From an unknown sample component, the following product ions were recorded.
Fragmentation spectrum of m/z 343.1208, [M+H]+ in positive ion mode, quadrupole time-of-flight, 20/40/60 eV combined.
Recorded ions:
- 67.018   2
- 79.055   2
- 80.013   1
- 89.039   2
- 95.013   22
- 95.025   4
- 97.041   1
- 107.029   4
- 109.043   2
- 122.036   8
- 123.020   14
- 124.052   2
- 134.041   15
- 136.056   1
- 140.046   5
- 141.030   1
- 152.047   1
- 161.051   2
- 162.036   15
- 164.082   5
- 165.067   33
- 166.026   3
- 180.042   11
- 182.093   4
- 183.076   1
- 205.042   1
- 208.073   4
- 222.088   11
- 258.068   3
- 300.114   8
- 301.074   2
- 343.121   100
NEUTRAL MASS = 342.1128
FRAGMENTS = 164.082 C8H10N3O+; 162.036 C9H5FNO+; 134.041 C8H5FN+
DIAGNOSTIC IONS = 109.043 = fluorobenzyl
FORMULA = C17H15FN4O3
SMILES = c1ccc(F)c(-c2cc(NC(=O)c3ccc(=O)n(CCC)n3)on2)c1
NAME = N-[3-(2-fluorophenyl)-1,2-oxazol-5-yl]-6-oxo-1-propyl-1,6-dihydropyridazine-3-carboxamide
